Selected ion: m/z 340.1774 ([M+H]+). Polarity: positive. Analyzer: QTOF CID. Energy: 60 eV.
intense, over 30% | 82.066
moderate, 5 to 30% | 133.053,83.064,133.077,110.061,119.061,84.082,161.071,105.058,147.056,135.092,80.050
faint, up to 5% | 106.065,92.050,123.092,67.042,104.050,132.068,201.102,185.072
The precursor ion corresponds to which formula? C18H22N5O2+
Fragment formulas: 133.077 C8H9N2+; 133.053 C6H5N4+; 119.061 C7H7N2+; 110.061 C6H8NO+; 82.066 C5H8N+
Identify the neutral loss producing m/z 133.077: C10H13N3O2
Formula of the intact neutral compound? C18H21N5O2
Calc. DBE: 11
SMILES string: Cn1ccnc1C1CCCN1CC(=O)N1CC(=O)Nc2ccccc21
